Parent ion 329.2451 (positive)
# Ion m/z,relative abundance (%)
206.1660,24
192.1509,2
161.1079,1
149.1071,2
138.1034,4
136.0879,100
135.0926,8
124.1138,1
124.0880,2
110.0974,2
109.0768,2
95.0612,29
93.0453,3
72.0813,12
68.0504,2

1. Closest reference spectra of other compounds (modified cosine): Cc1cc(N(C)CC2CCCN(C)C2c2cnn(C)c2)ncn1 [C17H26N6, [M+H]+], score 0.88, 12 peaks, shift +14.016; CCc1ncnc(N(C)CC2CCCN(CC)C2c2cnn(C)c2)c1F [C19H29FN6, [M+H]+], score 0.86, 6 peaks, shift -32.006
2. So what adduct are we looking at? [M+H]+
3. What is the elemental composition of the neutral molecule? C18H28N6
4. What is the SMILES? CCN1CCCC(CN(C)c2cc(C)ncn2)C1c1cnn(C)c1
5. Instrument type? Bruker timsTOF Pro 2
6. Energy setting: 40 eV
7. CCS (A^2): 180.2
